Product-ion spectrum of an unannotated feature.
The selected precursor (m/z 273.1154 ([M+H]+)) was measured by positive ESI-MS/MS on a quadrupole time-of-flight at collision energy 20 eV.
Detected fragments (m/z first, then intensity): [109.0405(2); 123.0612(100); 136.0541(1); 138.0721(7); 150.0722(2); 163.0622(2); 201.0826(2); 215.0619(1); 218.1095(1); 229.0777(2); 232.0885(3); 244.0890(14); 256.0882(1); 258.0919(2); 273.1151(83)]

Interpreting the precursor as [M+H]+ gives M = 273.1154 - 1.0073, i.e. 272.1081 Da.
Candidate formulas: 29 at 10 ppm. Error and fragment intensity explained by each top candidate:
C11H14F2N4O2 -1.3 ppm, 91%
C6H15ClF2N8 +1.8 ppm, 95%
C14H13FN4O +2.9 ppm, 99%
C7H10F2N10 +8.6 ppm, 95%
C11H17FN4OS -9.5 ppm, 83%
C14H13FN4O accounts for m/z 163.0622 as C7H7N4O+, something the runner-up C7H10F2N10 cannot do.
Fragment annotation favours C14H13FN4O, with a +2.9 ppm error and RDBE of 10.
Fragment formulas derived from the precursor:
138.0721 C8H9FN+, loss of C6H5N3O
123.0612 C8H8F+, loss of C6H6N4O
Rough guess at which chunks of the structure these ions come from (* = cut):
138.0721 *NCc1ccc(F)c(C)c1
123.0612 *Cc1ccc(F)c(C)c1
The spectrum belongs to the C14H13FN4O compound C(Nc1ncnc2onc(C)c12)c1ccc(F)c(C)c1.
